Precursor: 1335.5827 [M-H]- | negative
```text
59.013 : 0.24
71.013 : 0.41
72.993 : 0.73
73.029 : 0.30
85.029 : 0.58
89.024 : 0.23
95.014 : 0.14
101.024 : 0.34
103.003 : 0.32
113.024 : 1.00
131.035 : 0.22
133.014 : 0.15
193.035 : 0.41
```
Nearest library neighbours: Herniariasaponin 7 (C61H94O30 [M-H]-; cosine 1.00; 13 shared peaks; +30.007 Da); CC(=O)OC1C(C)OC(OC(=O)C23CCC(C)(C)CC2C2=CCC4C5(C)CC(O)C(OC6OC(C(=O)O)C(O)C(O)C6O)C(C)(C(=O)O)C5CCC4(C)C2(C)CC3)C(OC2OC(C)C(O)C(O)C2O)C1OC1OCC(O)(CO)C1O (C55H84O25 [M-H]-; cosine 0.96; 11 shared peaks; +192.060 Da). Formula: C62H96O31. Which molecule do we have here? Herniariasaponin 3. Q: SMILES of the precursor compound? OC1C(OC2C(O)CC3(C)C(CCC4(C)C3CC=C3C5CC(C)(C)CCC5(C(=O)OC5OC(C)C(OC(C)=O)C(OC6OC(CO)C(O)C(O)C6O)C5OC5OC(C)C(O)C(OC6OC(CO)C(O)C(O)C6O)C5O)CCC34C)C2(C)C(=O)O)OC(C(=O)O)C(O)C1O. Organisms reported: Herniaria glabra. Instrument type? Orbitrap ID-X. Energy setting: stepped or merged NCE 20/45/60.
